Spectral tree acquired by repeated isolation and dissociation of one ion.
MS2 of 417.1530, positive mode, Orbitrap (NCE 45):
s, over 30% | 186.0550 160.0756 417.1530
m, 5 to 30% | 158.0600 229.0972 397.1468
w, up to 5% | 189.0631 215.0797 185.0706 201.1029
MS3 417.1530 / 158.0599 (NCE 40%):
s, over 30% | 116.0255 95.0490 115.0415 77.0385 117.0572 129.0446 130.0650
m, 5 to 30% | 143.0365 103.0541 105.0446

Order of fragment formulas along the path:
C21H20F3N4O2+, minus C11H12F3N3O gives C10H8NO+
Question: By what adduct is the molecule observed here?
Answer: [M+H]+
Question: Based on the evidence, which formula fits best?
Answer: C21H19F3N4O2
Question: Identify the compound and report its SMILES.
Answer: COc1ccc2nccc(C(=O)N3CCN(c4ccc(C(F)(F)F)cn4)CC3)c2c1
